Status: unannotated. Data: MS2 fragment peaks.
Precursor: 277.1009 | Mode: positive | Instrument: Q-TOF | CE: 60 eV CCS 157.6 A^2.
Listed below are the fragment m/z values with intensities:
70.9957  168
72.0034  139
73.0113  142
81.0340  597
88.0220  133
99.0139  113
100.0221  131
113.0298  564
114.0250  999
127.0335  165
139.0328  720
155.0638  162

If [M+H]+ is correct, the neutral compound is 277.1009 - 1.0073 = 276.0936 Da.
Neutral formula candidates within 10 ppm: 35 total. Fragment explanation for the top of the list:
C7H16N8S2 -1.1 ppm, 85%
C14H16N2O2S +1.4 ppm, 100%
C11H17FN2O3S -2.8 ppm, 100%
C9H17ClN6S +4.5 ppm, 85%
C7H13FN8OS +6.9 ppm, 100%
Tie-break: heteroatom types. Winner C14H16N2O2S (+1.4 ppm, RDBE 8); runner-up C11H17FN2O3S needs more element kinds.
With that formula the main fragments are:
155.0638 C7H11N2S+, loss of C7H6O2
139.0328 C6H7N2S+, loss of C8H10O2
127.0335 C5H7N2S+, loss of C9H10O2
114.0250 C4H6N2S+, loss of C10H11O2
100.0221 C4H6NS+, loss of C10H11NO2
99.0139 C4H5NS+, loss of C10H12NO2
81.0340 C5H5O+, loss of C9H12N2OS
Fragment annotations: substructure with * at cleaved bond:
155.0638 *N(c1nc(C)cs1)C1CC1
139.0328 *c1csc(N(*)C2CC2)n1
114.0250 *N(*)c1nc(C)cs1
100.0221 *c1nc(C)cs1
Assigned: N-cyclopropyl-3-(furan-2-yl)-N-(4-methyl-1,3-thiazol-2-yl)propanamide / C14H16N2O2S / Cc1csc(N(C(=O)CCc2ccco2)C2CC2)n1
